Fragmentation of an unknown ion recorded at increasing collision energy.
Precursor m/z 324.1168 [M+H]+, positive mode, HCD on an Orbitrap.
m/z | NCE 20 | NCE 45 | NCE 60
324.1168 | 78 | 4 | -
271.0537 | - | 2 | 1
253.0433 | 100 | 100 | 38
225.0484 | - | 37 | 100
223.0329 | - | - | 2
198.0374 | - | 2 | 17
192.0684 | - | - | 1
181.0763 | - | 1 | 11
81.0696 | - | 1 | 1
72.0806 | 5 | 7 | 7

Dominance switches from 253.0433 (C14H9N2OS+) to 225.0484 (C13H9N2S+) across the collision energy range.
Formula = C18H17N3OS
Smiles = Nc1c(C(=O)N2CCCC2)sc2nc(-c3ccccc3)ccc12
